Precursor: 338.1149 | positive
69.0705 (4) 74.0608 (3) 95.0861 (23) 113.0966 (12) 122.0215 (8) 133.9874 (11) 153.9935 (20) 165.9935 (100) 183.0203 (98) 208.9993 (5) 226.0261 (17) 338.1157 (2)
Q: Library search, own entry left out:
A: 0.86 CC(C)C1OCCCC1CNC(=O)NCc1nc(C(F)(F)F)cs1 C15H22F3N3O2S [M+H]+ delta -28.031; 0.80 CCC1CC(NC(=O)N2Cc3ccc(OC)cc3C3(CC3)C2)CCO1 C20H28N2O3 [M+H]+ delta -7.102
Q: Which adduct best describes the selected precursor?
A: [M+H]+
Q: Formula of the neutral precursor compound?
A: C13H18F3N3O2S
Q: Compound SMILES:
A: CC1(C)CC(NC(=O)NCc2nc(C(F)(F)F)cs2)CCO1
Q: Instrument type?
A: Bruker timsTOF Pro 2
Q: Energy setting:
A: stepped 20/40/60 eV
Q: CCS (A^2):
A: 170.2
